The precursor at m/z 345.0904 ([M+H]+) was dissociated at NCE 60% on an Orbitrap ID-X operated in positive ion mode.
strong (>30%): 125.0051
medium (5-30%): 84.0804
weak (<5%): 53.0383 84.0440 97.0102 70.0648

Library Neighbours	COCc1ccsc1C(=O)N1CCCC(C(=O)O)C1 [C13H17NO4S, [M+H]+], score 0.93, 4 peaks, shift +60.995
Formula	C17H16N2O4S
Smiles	Cc1ccc(C(=O)CC2(O)C(=O)N(CC(N)=O)c3ccccc32)s1
